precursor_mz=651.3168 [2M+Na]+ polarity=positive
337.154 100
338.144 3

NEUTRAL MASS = 314.1630
FORMULA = C18H22N2O3
RDBE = 9
INSTRUMENT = Bruker timsTOF Pro 2
COLLISION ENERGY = 60 eV
CCS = 267.9
